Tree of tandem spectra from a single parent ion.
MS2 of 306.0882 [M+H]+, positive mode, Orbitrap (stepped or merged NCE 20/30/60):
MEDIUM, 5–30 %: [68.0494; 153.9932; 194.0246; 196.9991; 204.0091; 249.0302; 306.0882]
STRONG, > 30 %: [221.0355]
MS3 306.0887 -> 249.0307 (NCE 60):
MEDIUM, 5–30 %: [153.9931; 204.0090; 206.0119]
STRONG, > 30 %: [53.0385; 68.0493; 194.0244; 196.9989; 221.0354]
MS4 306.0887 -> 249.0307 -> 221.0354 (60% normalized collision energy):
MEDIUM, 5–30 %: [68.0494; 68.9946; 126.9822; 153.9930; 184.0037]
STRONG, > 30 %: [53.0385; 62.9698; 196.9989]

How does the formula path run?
C12H15F3N3OS+ -(C3H7N)-> C9H8F3N2OS+ -(CO)-> C8H8F3N2S+
FORMULA: C12H14F3N3OS
SMILES: O=C(NC1CC1)C1CCCN1c1ncc(C(F)(F)F)s1
